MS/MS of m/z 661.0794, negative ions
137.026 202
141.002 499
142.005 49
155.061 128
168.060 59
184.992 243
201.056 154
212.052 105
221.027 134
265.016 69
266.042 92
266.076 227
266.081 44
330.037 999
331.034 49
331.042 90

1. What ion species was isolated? [2M-H]-
2. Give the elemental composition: C12H11F2N3O4S
3. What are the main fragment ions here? 330.037 C12H10F2N3O4S-; 184.992 C7H5O4S-
4. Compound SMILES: O=C(O)c1ccc(S(=O)(=O)Nc2cnn(CC(F)F)c2)cc1
5. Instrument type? Bruker timsTOF Pro 2
6. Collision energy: 60 eV
7. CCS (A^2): 227.6
